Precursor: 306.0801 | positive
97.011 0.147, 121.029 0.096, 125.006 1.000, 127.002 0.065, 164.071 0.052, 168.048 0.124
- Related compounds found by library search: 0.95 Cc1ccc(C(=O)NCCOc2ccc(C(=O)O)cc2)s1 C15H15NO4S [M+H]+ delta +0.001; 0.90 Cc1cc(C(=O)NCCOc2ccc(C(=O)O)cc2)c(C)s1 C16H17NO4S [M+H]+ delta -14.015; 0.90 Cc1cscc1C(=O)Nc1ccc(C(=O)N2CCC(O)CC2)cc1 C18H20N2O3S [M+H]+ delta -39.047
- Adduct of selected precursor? [M+H]+
- neutral_monoisotopic_mass: 305.0722
- MolecularFormula: C15H15NO4S
- Substructures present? carboxylic acid, amide, benzene ring, thiophene
- Structure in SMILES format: Cc1cscc1C(=O)NCCOc1ccc(C(=O)O)cc1
- Instrument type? Bruker timsTOF Pro 2
- Energy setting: 20/40/60 eV combined
- Collision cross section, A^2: 174.5
